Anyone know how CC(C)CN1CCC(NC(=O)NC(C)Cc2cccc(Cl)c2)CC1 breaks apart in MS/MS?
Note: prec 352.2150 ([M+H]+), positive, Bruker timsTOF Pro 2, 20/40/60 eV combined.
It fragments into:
140.1441 999 C9H18N+
352.2158 993 C19H31ClN3O+
183.1500 299 C10H19N2O+
84.0810 251 C5H10N+
157.1707 176 C9H21N2+
125.0159 120 C7H6Cl+
98.0967 69 C6H12N+
125.1202 38 C8H15N+
127.0873 36 C6H11N2O+
110.0969 35 C7H12N+
86.0966 27 C5H12N+
